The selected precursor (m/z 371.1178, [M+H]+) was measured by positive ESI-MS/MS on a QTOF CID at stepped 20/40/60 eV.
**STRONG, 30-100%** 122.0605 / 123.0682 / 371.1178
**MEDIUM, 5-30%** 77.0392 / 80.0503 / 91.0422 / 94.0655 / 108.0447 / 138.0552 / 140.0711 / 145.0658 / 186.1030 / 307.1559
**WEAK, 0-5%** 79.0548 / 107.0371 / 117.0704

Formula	C18H18N4O3S
Smiles	COc1cccc(CS(=O)(=O)c2nc(-c3ccc4c(c3)CCC4)n[nH]2)n1
Name	2-({[3-(2,3-dihydro-1H-inden-5-yl)-1H-1,2,4-triazol-5-yl]sulfonyl}methyl)-6-methoxypyridine
